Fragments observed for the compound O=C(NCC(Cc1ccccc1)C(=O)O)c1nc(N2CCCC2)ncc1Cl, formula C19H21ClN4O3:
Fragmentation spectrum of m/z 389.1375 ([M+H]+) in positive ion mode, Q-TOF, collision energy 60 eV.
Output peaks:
85.980  7;
91.055  40 <C7H7+>;
112.991  14 <C4H2ClN2+>;
115.055  100 <C9H7+>;
117.070  90 <C9H9+>;
128.001  11 <C4H3ClN3+>;
140.002  89 <C5H3ClN3+>;
153.022  7 <C7H6ClN2+>;
154.018  5 <C6H5ClN3+>;
182.049  98 <C8H9ClN3+>
Collision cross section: 280.7
